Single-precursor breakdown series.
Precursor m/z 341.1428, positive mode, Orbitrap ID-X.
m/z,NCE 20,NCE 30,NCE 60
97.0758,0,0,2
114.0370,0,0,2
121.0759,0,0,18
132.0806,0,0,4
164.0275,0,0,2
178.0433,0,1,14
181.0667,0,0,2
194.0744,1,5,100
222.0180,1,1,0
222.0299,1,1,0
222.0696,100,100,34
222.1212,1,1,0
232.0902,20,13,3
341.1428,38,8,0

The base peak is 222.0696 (C10H12N3OS+) when the collision energy is low and 194.0744 (C9H12N3S+) when it is high.
{"adduct": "[M+H]+", "formula": "C18H20N4OS", "smiles": "C1CCN(c2cc(SCC(=O)N3CCc4ccccc43)ncn2)C1"}
